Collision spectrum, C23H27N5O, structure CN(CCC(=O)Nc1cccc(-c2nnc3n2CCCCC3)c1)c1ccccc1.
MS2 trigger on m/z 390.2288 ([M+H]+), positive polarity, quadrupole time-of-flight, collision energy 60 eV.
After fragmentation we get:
BEGIN PEAKS
77.0390,7
103.0551,4
104.0502,3
105.0578,7
118.0660,5
120.0817,100
228.1383,2
229.1451,3
255.1245,3
269.1394,3
END PEAKS
Collision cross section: 198.4
